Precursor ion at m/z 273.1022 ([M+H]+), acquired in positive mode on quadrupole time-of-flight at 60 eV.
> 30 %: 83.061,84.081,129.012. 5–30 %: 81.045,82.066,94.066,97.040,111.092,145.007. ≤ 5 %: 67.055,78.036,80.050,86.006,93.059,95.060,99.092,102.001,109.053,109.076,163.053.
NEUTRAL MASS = 272.0943
PRECURSOR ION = C10H17N4O3S+
FRAGMENTS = 129.012 C4H5N2OS+, 84.081 C5H10N+, 83.061 C4H7N2+, 82.066 C5H8N+, 81.045 C4H5N2+
FORMULA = C10H16N4O3S
RDBE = 5
GROUPS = lactam; sulfonamide; pyrazole
SMILES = N(C1CCCCNC1=O)S(=O)(=O)c1cnn(C)c1
NAME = 1-methyl-N-(2-oxoazepan-3-yl)-1H-pyrazole-4-sulfonamide
